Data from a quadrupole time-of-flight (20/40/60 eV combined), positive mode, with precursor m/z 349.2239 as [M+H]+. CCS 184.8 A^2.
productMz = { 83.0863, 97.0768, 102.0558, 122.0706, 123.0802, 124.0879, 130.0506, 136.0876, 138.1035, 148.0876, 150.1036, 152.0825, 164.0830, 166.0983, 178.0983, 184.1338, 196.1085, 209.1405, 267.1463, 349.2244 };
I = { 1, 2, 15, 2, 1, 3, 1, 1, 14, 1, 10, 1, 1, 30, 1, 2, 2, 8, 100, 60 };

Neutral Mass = 348.2161
Precursor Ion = C18H29N4O3+
Fragments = 267.1463 C12H19N4O3+; 166.0983 C8H12N3O+; 102.0558 C4H8NO2+
Formula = C18H28N4O3
Rdbe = 7
Groups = amide; morpholine; pyrimidine
Smiles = CN(C)c1nccc(C2CN(C(=O)COC3CCCCC3)CCO2)n1
Name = 2-(cyclohexyloxy)-1-{2-[2-(dimethylamino)pyrimidin-4-yl]morpholin-4-yl}ethan-1-one
